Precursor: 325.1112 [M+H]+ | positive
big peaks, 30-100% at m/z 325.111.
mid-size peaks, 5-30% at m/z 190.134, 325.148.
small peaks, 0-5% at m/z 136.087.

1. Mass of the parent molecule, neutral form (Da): 324.1045
2. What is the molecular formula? C17H16N4OS
3. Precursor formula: C17H17N4OS+
4. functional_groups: lactam, benzene ring, piperazine, thiophene, pyrimidine
5. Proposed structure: O=C1CN(c2ncnc3ccsc23)CCN1Cc1ccccc1
6. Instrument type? Orbitrap ID-X
7. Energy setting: NCE 20
